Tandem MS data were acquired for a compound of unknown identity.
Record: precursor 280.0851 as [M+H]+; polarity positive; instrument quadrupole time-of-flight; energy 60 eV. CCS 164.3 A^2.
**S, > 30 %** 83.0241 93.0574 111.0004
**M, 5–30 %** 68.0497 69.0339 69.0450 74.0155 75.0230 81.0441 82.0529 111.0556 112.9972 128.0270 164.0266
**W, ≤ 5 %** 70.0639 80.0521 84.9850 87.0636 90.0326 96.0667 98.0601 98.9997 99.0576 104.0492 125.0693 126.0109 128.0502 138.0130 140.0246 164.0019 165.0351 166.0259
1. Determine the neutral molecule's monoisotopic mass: 279.0775
2. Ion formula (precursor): C13H15ClN3O2+
3. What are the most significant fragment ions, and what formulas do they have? 111.0004 C6H4Cl+, 93.0574 C6H7N+, 83.0241 C3H3N2O+
4. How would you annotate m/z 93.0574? C6H7N+
5. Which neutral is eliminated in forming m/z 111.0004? C7H11N3O2
6. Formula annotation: C13H14ClN3O2
7. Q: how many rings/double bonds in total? 8
8. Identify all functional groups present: amide, benzene ring, aryl chloride
9. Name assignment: N-(3-chlorophenyl)-4-(3-methyl-1,2,4-oxadiazol-5-yl)butanamide
10. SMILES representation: c1cc(Cl)cc(NC(=O)CCCc2nc(C)no2)c1
